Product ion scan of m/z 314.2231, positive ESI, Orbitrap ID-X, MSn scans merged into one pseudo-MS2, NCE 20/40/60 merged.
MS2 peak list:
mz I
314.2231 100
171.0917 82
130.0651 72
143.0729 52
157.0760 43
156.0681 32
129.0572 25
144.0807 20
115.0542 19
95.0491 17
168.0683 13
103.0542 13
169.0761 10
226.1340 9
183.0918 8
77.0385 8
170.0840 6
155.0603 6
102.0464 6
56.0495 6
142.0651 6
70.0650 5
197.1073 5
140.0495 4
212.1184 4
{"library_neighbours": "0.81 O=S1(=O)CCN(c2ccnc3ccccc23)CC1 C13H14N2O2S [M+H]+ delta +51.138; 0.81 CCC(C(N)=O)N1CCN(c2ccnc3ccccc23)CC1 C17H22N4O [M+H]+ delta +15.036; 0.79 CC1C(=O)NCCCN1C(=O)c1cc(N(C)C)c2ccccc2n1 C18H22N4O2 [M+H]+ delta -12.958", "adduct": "[M+H]+", "candidate_formulas": "C11H29ClFN7 (+0.4 ppm), C19H27N3O (+1.3 ppm), C16H28FN3O2 (-2.3 ppm), C9H28FN9S (-4.5 ppm); 7 CHNOPSFCl formulas within 5 ppm", "formula": "C19H27N3O", "fragments": "171.0917 C11H11N2+; 157.0760 C10H9N2+; 130.0651 C9H8N+", "name": "3,3-dimethyl-1-[4-(quinolin-4-yl)piperazin-1-yl]butan-2-ol", "smiles": "CC(C)(C)C(O)CN1CCN(c2ccnc3ccccc23)CC1"}
